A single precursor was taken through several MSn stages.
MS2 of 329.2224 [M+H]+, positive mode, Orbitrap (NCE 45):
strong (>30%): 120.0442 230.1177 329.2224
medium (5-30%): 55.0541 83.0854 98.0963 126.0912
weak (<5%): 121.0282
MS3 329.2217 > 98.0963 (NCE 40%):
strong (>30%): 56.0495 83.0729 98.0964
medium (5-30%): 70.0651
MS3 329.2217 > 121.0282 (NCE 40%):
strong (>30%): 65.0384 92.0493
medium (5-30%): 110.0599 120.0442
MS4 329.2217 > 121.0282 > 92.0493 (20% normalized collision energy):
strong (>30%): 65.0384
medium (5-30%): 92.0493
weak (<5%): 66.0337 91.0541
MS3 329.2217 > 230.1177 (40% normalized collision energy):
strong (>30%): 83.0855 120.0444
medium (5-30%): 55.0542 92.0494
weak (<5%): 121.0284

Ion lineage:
C20H29N2O2+ -(C14H17NO2)-> C6H12N+
C20H29N2O2+ -(C6H13N)-> C14H16NO2+
So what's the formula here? C20H28N2O2. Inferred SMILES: O=C(Nc1ccc(C(=O)N2CCCCCC2)cc1)C1CCCCC1.
